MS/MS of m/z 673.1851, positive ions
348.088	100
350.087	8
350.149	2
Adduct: [2M+Na]+
Formula: C15H19NO5S
Fragments: 348.088 C15H19NNaO5S+
Rdbe: 7
Smiles: O=S1(=O)CCC(C(=O)N(C)C(C(=O)OC)c2ccccc2)C1
Instrument: Bruker timsTOF Pro 2
Collision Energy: 40 eV
Ccs: 247.7
